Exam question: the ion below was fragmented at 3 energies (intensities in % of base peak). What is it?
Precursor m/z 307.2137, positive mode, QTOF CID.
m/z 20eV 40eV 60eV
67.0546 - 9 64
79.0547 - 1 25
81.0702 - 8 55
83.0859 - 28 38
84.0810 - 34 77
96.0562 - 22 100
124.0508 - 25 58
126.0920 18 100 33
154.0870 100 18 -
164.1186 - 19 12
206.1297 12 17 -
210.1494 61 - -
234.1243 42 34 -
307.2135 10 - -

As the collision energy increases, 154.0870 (C8H12NO2+) gives way to 96.0562 (C4H6N3+) as the dominant ion.
PRECURSOR_TYPE:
[M+H]+
Interpreted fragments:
234.1243 C12H16N3O2+; 210.1494 C12H20NO2+; 206.1297 C11H16N3O+; 164.1186 C9H14N3+; 154.0870 C8H12NO2+; 126.0920 C7H12NO+; 124.0508 C5H6N3O+; 96.0562 C4H6N3+
Provide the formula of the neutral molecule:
C16H26N4O2
SMILES:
Cn1cc(NC(=O)C2(CC(=O)NC(C)(C)C)CCCC2)cn1
